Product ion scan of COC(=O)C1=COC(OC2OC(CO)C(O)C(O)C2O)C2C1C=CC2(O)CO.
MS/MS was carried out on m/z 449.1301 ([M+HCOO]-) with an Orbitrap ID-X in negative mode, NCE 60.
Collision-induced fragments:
large (above 30% of base peak): m/z 44.998 [CHO2-],59.014 [C2H3O2-],101.024 [C4H5O3-],127.040 [C6H7O3-]
medium (5-30%): m/z 67.019 [C4H3O-],68.998 [C3HO2-],71.014 [C3H3O2-],89.024 [C3H5O3-],99.045 [C5H7O2-],109.030 [C6H5O2-],121.030 [C7H5O2-],133.030 [C8H5O2-],145.030 [C9H5O2-],161.025 [C9H5O3-],191.035 [C10H7O4-]
small (below 5%): m/z 81.034 [C5H5O-],85.029 [C4H5O2-],117.035 [C8H5O-],123.045 [C7H7O2-],135.045 [C8H7O2-]
